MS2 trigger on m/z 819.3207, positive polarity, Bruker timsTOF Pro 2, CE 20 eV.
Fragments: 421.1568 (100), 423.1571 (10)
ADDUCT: [2M+Na]+
FORMULA: C22H26N2O3S
